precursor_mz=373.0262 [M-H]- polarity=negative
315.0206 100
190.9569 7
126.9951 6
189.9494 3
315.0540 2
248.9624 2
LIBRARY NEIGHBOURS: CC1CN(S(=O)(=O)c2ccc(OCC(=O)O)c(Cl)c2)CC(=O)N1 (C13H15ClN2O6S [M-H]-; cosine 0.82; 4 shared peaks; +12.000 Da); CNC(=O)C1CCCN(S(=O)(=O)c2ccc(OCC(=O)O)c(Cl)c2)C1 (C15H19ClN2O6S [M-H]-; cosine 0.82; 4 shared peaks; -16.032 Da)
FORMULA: C14H15ClN2O6S
GROUPS: carboxylic acid, sulfonamide, benzene ring, aryl chloride
SMILES: CCc1onc(C)c1NS(=O)(=O)c1ccc(OCC(=O)O)c(Cl)c1
INSTRUMENT: Orbitrap ID-X
COLLISION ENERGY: 20% (normalized)
